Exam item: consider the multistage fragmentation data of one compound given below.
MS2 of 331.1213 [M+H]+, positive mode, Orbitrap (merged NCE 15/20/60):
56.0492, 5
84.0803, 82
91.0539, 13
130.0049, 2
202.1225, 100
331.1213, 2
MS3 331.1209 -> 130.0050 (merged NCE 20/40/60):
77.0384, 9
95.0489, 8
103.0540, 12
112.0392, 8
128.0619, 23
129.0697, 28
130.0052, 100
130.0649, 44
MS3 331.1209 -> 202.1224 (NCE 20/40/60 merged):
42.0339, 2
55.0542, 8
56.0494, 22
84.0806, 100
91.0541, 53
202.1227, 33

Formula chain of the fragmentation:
C18H20ClN2O2+ -(C13H15NO)-> C5H5ClNO+
C18H20ClN2O2+ -(C5H4ClNO)-> C13H16NO+
Formula: C18H19ClN2O2
Smiles: O=C(Cc1ccccc1)N1CCCC(Oc2ccncc2Cl)C1
